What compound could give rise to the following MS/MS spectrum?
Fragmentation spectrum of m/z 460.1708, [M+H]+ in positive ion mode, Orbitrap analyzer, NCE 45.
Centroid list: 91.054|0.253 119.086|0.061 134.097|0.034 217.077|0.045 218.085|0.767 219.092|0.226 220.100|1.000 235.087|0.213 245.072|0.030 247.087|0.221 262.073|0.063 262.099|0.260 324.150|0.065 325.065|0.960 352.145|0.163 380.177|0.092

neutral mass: 459.1617
formula: C26H25N3O3S
groups: amide, aniline nitrogen, sulfonamide, benzene ring, pyridine
smiles: c1ccccc1C(CC)NC(=O)c1c(NS(C)(=O)=O)c(-c2ccccc2)nc2ccccc12
name: Pavinetant
